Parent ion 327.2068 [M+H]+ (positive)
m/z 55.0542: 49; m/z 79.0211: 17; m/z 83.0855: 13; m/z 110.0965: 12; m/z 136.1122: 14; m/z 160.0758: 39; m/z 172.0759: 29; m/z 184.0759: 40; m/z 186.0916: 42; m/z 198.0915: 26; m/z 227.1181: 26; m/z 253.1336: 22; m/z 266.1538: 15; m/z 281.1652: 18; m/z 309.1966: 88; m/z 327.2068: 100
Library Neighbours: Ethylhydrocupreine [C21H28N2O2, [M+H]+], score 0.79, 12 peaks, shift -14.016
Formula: C20H26N2O2
Fragments: 309.1966 C20H25N2O+; 186.0916 C12H12NO+; 184.0759 C12H10NO+; 160.0758 C10H10NO+; 55.0542 C4H7+
Neutral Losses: H2O (water) to 309.1966
Rdbe: 9
Class: Alkaloids and derivatives > Cinchona alkaloids
Smiles: CCC1CN2CCC1CC2C(O)c1ccnc2ccc(OC)cc12
Main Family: Rubiaceae
Instrument: Orbitrap ID-X
Collision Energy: NCE 45
